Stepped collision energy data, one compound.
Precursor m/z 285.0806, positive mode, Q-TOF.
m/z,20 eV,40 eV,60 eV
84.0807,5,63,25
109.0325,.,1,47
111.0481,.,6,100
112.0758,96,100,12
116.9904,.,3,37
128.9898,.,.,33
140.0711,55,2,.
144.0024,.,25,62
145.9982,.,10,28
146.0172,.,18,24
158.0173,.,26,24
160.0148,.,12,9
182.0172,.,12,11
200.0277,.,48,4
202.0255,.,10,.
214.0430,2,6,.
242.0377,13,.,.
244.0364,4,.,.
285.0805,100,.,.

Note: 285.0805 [C13H15ClFN2O2+] is the top peak at low CE, replaced by 111.0481 [C6H6FN+] once the energy is high.
{"adduct": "[M+H]+", "fragments": "242.0377 C11H10ClFNO2+; 200.0277 C9H8ClFNO+; 182.0172 C9H6ClFN+; 158.0173 C7H6ClFN+; 146.0172 C6H6ClFN+; 144.0024 C6H4ClFN+; 140.0711 C7H10NO2+; 128.9898 C6H3ClF+", "formula": "C13H14ClFN2O2", "smiles": "CN1CC(C(=O)Nc2ccc(F)c(Cl)c2)CCC1=O"}
